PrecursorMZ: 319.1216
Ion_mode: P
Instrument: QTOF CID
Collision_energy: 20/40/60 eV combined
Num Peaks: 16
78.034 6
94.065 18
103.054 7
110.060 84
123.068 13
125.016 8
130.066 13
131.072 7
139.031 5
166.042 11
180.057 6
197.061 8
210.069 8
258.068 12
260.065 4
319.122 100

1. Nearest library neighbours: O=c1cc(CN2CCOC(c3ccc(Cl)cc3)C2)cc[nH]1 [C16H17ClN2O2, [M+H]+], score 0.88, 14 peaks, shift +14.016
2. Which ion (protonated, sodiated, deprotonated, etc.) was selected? [M+H]+
3. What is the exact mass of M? 318.1135
4. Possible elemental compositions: C12H22ClF3N2S (-0.3 ppm), C17H19ClN2O2 (+2.6 ppm), C7H17ClF2N8O2 (+3.8 ppm), C9H16FN8O2P (+8.0 ppm); 58 CHNOPSFCl formulas within 10 ppm
5. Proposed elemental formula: C17H19ClN2O2
6. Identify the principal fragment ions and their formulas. 258.068 C15H13ClNO+, 210.069 C11H13ClNO+, 166.042 C9H9ClN+, 131.072 C9H9N+, 130.066 C9H8N+, 125.016 C7H6Cl+, 110.060 C6H8NO+, 94.065 C6H8N+
7. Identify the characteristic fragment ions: 125.016 = chlorobenzyl
8. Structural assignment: Cn1ccc(CN2CCOC(c3ccc(Cl)cc3)C2)cc1=O
